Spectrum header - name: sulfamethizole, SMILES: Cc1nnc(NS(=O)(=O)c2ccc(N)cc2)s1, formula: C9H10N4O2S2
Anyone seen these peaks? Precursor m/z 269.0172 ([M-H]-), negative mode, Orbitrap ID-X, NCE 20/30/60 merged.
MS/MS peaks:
40.0064   4; 82.0295   7; 103.9682   17; 113.0051   23 = C3H3N3S-; 131.0484   5; 132.0563   7; 155.0044   4; 156.0127   4 = C6H6NO2S-; 187.9842   8; 196.0182   94; 269.0165   100 = C9H9N4O2S2-
